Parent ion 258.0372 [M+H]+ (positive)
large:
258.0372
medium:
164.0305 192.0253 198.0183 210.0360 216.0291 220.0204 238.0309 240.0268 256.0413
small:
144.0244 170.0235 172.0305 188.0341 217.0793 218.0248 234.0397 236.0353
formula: C11H6F3NO3
smiles: OC(=O)c1c[nH]c2c(C(F)(F)F)cccc2c1=O
instrument: Orbitrap ID-X
collision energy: NCE 20/45/60 merged
